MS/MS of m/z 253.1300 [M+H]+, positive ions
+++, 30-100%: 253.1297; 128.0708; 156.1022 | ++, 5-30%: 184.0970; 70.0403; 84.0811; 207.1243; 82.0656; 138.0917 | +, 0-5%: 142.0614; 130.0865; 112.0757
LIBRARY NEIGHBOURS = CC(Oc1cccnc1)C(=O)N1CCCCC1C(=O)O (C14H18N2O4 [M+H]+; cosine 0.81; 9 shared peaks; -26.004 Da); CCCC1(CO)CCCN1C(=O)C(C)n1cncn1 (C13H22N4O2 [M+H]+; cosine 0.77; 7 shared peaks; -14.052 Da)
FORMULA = C11H16N4O3
FRAGMENTS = 184.0970 C9H14NO3+; 156.1022 C8H14NO2+; 128.0708 C6H10NO2+
GROUPS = carboxylic acid, amide, piperidine
SMILES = CC(C(=O)N1CCCCC1C(=O)O)n1cncn1
NAME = 1-[2-(1H-1,2,4-triazol-1-yl)propanoyl]piperidine-2-carboxylic acid
INSTRUMENT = Bruker timsTOF Pro 2
COLLISION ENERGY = 20 eV
